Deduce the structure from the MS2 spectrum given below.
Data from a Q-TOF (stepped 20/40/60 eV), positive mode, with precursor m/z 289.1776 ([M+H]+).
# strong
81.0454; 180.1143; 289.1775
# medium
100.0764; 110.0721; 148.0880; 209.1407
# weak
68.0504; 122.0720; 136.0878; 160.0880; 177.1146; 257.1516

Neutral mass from [M+H]+: 289.1776 - 1.0073 = 288.1703 Da.
How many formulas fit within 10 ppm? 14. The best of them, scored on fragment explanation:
C14H20N6O +1.6 ppm, 100%
C11H21FN6O2 -2.4 ppm, 100%
C12H25N4O2P -4.1 ppm, 85%
C13H24N2O5 +6.3 ppm, 85%
C18H24O3 -7.7 ppm, 64%
Result: C14H20N6O (+1.6 ppm, RDBE 8). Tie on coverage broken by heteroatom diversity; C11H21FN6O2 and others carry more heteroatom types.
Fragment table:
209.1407 C10H17N4O+, loss of C4H4N2
180.1143 C9H14N3O+, loss of C5H7N3
177.1146 C9H13N4+, loss of C5H8N2O
160.0880 C9H10N3+, loss of C5H11N3O
148.0880 C8H10N3+, loss of C6H11N3O
110.0721 C5H8N3+, loss of C9H13N3O
100.0764 C5H10NO+, loss of C9H11N5
81.0454 C4H5N2+, loss of C10H16N4O
Annotated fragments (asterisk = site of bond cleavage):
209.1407 *N1CC(OC)CC1c1nc(C2CC2)n[nH]1
180.1143 *C1CC(OC)CN1Cc1ccn[nH]1
177.1146 *C1CC(c2nc(C3CC3)n[nH]2)N(*)C1
148.0880 *C1CC(*)N(Cc2ccn[nH]2)C1
We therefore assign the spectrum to COC1CC(c2nc(C3CC3)n[nH]2)N(Cc2ccn[nH]2)C1, a compound of formula C14H20N6O.
